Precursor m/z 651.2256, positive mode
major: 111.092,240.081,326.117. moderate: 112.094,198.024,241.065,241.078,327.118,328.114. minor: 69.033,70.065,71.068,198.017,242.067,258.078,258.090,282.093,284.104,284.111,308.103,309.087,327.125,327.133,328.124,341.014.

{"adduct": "[2M+H]+", "neutral_mass": "325.1096", "formula": "C14H19N3O4S", "fragments": "326.117 C14H20N3O4S+, 258.090 C10H16N3O3S+, 111.092 C6H11N2+", "smiles": "CNS(=O)(=O)c1ccc(C(=O)N2CCNC(=O)CC2C)cc1", "instrument": "Bruker timsTOF Pro 2", "collision_energy": "40 eV", "ccs": "235.9"}
